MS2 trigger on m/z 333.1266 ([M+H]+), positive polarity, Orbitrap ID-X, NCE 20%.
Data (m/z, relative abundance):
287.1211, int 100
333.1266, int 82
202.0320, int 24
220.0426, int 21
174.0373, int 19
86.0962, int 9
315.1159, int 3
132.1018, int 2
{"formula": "C17H20N2O3S", "smiles": "CC(C)CC(NC(=O)Cc1csc(-c2ccccc2)n1)C(=O)O"}
